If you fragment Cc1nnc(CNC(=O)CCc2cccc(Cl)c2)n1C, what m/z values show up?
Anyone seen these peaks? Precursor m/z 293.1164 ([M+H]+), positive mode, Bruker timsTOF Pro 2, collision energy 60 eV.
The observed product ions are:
above 30% of base peak: 98.0715 103.0544 110.0716
5-30%: 77.0387 125.0153 125.0819 139.0312
below 5%: 89.0385 127.0984
